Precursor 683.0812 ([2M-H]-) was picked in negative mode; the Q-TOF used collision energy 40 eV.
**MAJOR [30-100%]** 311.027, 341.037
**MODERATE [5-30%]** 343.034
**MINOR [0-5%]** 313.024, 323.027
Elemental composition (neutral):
C14H15ClN2O4S
Note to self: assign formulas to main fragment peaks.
341.037 C14H14ClN2O4S-
